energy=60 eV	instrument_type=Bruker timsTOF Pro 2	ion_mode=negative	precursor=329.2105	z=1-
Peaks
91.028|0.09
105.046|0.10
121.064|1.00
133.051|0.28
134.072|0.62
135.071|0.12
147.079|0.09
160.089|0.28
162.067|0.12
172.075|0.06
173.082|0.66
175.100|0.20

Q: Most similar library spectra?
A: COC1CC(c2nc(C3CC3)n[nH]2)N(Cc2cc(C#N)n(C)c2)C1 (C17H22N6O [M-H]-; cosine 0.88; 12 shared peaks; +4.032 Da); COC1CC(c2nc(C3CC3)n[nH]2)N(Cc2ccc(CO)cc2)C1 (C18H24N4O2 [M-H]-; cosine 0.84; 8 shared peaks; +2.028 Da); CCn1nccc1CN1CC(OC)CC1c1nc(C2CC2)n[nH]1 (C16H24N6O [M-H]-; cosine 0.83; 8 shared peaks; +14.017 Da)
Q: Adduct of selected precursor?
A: [M-H]-
Q: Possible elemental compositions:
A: C14H27FN6O2 (-0.5 ppm), C17H26N6O (+2.9 ppm), C21H30O3 (-5.2 ppm); 17 CHNOPSFCl formulas within 10 ppm
Q: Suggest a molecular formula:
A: C17H26N6O
Q: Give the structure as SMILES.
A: COC1CC(c2nc(C3CC3)n[nH]2)N(Cc2ccnn2C(C)C)C1
